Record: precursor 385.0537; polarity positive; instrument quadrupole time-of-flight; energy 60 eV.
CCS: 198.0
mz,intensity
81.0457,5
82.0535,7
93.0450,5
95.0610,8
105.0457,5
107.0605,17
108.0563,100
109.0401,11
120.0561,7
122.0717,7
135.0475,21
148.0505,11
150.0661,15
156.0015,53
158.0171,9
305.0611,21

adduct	[M+H]+
formula	C15H14ClFN4O3S
smiles	Cn1cc(-c2cc(CN(c3ccc(Cl)cc3F)S(C)(=O)=O)on2)cn1
name	N-(4-chloro-2-fluorophenyl)-N-{[3-(1-methyl-1H-pyrazol-4-yl)-1,2-oxazol-5-yl]methyl}methanesulfonamide
